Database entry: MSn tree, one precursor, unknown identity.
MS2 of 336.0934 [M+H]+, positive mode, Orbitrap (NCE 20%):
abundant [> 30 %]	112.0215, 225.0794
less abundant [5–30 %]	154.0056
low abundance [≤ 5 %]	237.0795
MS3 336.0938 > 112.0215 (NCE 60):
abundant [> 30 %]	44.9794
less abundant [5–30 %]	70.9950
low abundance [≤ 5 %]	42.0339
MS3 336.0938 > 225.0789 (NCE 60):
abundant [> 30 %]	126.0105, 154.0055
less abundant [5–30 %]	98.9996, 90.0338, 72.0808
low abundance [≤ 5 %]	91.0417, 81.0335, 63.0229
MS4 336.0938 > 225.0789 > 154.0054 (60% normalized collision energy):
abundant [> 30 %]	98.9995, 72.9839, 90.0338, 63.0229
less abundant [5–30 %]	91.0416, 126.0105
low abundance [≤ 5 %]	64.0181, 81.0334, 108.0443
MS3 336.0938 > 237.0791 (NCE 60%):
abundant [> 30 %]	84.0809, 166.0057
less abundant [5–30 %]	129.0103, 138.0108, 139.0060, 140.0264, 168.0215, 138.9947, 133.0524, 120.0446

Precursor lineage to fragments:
C16H19ClN3OS+ -(C11H13ClN2O)-> C5H6NS+
C16H19ClN3OS+ -(C5H5NS)-> C11H14ClN2O+ -(C4H9N)-> C7H5ClNO+
C16H19ClN3OS+ -(C4H5NS)-> C12H14ClN2O+
1. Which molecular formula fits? C16H18ClN3OS
2. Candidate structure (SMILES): N(Cc1cnc(C)s1)c1ccc(Cl)cc1C(=O)N1CCCC1
